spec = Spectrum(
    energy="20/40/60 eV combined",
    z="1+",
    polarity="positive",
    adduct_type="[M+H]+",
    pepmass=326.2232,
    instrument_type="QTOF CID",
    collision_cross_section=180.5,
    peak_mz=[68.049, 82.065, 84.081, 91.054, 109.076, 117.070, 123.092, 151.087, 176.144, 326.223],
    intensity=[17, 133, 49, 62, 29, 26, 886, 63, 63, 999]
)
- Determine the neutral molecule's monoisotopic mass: 325.2154
- How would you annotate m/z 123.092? C7H11N2+
- What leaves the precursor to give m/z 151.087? C12H17N
- Any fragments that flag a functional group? 91.054 = benzyl/tropylium, 84.081 = tetrahydropyridinium (piperidine type)
- Predicted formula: C20H27N3O
- Output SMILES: Cc1nn(C)c(C)c1CC(=O)N1CCCCC1Cc1ccccc1
